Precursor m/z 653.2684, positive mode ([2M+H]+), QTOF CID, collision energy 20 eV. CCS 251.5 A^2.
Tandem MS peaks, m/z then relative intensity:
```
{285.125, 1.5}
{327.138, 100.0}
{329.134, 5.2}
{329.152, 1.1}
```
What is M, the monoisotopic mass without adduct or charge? 326.1300
Looking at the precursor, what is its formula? C30H45N4O8S2+
Top-ranked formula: C15H22N2O4S
What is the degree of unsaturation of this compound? 6
What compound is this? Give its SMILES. O(C)c1cc(C)c(C)cc1S(=O)(=O)N1CCN(C(C)=O)CC1
